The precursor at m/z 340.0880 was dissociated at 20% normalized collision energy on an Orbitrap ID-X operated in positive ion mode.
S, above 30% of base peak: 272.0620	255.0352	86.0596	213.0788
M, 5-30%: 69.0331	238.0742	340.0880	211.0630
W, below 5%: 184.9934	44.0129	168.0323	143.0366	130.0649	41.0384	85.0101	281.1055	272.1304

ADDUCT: [M+H]+
CANDIDATE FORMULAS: C15H18ClN3O2S (-0.3 ppm), C7H20Cl2FN7OS (-1.1 ppm), C11H19FN3O4PS (-3.2 ppm), C16H19ClNO3P (+4.8 ppm); 47 CHNOPSFCl formulas within 5 ppm
FORMULA: C15H18ClN3O2S
SMILES: c1(NC(=S)NC(=O)C2CC2)cc(NC(=O)CCC)ccc1Cl
NAME: N-{[5-(butanoylamino)-2-chlorophenyl]carbamothioyl}cyclopropanecarboxamide
